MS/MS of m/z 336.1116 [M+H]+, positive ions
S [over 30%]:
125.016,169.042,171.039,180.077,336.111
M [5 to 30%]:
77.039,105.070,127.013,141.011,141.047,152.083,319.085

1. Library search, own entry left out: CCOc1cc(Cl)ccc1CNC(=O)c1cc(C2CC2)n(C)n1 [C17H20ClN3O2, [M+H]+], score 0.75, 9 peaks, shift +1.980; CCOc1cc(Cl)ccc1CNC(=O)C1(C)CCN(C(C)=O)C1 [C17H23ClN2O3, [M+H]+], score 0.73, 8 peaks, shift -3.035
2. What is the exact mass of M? 335.1037
3. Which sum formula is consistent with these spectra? C16H18ClN3O3
4. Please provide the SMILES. c1(NCc2cc(Cl)ccc2OCC)cnc(OC)c(C(N)=O)c1
5. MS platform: Bruker timsTOF Pro 2
6. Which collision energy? 20/40/60 eV combined
7. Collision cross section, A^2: 176.8
